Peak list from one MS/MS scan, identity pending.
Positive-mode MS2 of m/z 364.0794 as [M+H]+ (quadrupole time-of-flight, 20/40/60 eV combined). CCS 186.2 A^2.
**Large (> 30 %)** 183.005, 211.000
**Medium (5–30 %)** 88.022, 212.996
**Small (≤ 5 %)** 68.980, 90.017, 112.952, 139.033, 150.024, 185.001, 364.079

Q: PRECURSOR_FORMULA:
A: C16H18N3O3S2+
Q: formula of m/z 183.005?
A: C7H7N2S2+
Q: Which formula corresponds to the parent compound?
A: C16H17N3O3S2
Q: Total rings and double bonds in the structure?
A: 10
Q: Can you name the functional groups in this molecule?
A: amide; methoxy; aniline nitrogen; benzene ring; thiophene; thiazole
Q: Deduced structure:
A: COc1ccc(OC)c(NC(=O)c2cc3sc(N(C)C)nc3s2)c1
